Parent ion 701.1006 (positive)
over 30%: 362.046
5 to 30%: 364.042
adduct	[2M+Na]+
neutral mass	339.0557
formula	C13H14ClN5O2S
precursor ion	C26H28Cl2N10NaO4S2+
instrument	Bruker timsTOF Pro 2
collision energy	40 eV
ccs	255.6
